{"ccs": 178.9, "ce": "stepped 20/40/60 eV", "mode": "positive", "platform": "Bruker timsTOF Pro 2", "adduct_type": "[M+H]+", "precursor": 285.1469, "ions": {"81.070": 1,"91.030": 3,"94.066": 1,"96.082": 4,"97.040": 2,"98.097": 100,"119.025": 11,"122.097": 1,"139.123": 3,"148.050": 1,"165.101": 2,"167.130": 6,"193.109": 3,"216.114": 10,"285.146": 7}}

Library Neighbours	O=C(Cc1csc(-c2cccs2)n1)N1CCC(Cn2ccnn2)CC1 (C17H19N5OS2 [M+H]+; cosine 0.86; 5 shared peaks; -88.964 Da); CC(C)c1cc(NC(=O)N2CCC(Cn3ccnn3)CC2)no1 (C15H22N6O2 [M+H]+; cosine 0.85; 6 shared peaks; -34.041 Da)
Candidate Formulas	C13H20F4O2 (-1.1 ppm), C14H16N6O (+3.7 ppm), C8H18F2N6O3 (-4.3 ppm), C14H24N2S2 (+5.4 ppm); 28 CHNOPSFCl formulas within 10 ppm
Formula	C14H16N6O
Rdbe	10
Smiles	O=C(c1cc(C#N)c[nH]1)N1CCC(Cn2ccnn2)CC1
